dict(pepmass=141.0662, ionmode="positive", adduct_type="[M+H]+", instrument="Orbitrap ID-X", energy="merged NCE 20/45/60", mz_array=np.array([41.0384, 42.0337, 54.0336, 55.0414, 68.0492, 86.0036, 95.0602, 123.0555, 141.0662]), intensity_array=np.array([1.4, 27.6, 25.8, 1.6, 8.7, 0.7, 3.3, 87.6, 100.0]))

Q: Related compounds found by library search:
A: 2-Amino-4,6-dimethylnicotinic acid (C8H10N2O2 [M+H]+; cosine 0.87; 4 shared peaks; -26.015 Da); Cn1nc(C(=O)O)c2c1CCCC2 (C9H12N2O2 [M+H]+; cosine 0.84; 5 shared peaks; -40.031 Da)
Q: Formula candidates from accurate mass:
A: C6H8N2O2 (+2.5 ppm)
Q: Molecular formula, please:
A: C6H8N2O2
Q: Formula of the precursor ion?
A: C6H9N2O2+
Q: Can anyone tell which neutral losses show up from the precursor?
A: H2O (water) to 123.0555; CH2O2 (formic acid (or H2O + CO)) to 95.0602
Q: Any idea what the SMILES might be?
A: Cc1cn(C)nc1C(=O)O
